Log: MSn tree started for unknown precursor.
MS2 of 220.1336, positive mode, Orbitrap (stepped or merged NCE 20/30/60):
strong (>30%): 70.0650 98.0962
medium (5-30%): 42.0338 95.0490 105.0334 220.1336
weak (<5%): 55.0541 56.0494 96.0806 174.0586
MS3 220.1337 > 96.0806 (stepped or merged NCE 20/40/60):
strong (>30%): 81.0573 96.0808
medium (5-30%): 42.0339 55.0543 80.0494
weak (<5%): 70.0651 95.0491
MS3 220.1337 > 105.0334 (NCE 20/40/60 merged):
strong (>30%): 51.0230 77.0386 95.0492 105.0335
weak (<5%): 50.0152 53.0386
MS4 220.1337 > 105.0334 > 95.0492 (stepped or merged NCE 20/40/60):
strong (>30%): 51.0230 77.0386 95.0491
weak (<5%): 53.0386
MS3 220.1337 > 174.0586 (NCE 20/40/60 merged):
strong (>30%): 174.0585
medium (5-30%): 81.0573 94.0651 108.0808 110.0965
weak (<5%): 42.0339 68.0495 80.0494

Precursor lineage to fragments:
C13H18NO2+ -(C7H8O2)-> C6H10N+
C13H18NO2+ -(C6H13NO)-> C7H5O+
Adduct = [M+H]+
Formula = C13H17NO2
Smiles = CN1CCCC1COC(=O)c1ccccc1
Name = (S)-UFR2709
